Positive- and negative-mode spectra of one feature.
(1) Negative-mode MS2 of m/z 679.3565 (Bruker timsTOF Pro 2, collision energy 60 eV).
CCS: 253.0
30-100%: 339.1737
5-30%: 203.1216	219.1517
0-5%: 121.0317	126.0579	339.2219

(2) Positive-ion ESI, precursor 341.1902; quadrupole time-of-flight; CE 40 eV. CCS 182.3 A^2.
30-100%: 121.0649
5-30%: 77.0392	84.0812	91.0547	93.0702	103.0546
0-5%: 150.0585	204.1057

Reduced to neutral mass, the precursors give 340.1819 from 679.3565 as [2M-H]-; 340.1829 from 341.1902 as [M+H]+.
Formula	C17H28N2O3S
Fragments	from the [M+H]+ precursor, 121.0649 C8H9O+; 103.0546 C8H7+; 93.0702 C7H9+; 84.0812 C5H10N+; 77.0392 C6H5+
Smiles	CC(C)CS(=O)(=O)N1CCC(NC(C)c2cccc(O)c2)CC1
